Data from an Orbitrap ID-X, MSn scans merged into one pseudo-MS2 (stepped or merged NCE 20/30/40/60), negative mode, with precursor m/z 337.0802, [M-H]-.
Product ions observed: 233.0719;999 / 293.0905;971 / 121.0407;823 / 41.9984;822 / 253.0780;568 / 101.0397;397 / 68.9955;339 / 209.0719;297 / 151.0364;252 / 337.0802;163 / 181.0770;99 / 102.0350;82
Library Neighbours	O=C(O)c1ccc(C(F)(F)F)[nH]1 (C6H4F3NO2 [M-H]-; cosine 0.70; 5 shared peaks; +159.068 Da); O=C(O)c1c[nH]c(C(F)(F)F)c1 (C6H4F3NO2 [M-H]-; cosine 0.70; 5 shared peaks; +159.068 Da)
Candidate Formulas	C16H13F3N2O3 (-1.0 ppm), C19H12F2N2O2 (+2.3 ppm), C18H17ClF2O2 (-3.1 ppm), C11H22ClF2O5P (+3.9 ppm); 52 CHNOPSFCl formulas within 5 ppm
Formula	C16H13F3N2O3
Diagnostic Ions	41.9984 = cyanate
Smiles	O=C(O)c1ccc(C(=O)NC(CC(F)(F)F)c2ccccc2)nc1
